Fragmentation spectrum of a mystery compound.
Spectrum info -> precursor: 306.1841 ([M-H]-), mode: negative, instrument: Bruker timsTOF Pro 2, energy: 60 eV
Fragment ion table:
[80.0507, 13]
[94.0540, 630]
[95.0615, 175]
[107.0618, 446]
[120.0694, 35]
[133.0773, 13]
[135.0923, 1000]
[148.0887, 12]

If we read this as [M-H]-, the neutral should be 306.1841 + 1.0073 = 307.1914 Da.
Elemental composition C16H25N3O3 (+5.8 ppm, RDBE 6), picked from 14 formulas within 10 ppm.
Taking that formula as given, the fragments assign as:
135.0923 C8H11N2-, loss of C8H13NO3
120.0694 C7H8N2-, loss of C9H16NO3
107.0618 C6H7N2-, loss of C10H17NO3
95.0615 C5H7N2-, loss of C11H17NO3
94.0540 C5H6N2-, loss of C11H18NO3
Which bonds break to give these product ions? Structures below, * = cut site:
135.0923 *C1CCc2cnc(C)n2C1
120.0694 *c1ncc2n1CC(*)CC2
It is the C16H25N3O3 compound drawn as CCC(CC)(CNC(=O)C1CCc2cnc(C)n2C1)C(=O)O.
